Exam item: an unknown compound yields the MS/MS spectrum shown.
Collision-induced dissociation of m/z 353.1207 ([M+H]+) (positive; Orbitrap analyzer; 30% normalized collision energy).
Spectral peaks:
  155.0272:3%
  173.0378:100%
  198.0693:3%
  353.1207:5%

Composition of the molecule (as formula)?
C14H20N6OS2
Suggested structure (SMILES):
CCNc1nc(C(=O)N2CCN(c3nc(CC)ns3)CC2)cs1
